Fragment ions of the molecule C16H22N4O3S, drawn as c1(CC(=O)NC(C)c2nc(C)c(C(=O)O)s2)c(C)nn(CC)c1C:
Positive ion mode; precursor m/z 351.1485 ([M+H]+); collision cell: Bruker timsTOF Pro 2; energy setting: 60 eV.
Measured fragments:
{m/z = 82.0662 | intensity = 3; m/z = 96.0816 | intensity = 2; m/z = 109.0770 | intensity = 100 | ion = C6H9N2+; m/z = 123.0923 | intensity = 3 | ion = C7H11N2+; m/z = 126.0384 | intensity = 8 | ion = C6H8NS+; m/z = 137.1084 | intensity = 45 | ion = C8H13N2+; m/z = 170.0279 | intensity = 9 | ion = C7H8NO2S+}
